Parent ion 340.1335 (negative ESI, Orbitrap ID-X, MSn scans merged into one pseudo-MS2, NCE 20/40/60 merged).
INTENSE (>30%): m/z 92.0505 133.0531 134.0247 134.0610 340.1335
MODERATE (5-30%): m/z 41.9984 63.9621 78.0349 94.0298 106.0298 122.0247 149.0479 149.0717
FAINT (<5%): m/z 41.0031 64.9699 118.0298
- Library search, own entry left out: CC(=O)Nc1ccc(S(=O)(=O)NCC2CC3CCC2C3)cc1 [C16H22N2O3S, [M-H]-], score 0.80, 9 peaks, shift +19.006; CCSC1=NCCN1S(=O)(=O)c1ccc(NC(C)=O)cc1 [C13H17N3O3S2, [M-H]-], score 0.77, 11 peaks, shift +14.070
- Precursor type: [M-H]-
- Assigned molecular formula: C15H23N3O4S
- Which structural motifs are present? amide; tertiary amine; sulfonamide; benzene ring; morpholine
- Give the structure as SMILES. CC(=O)Nc1ccc(S(=O)(=O)NCCCN2CCOCC2)cc1
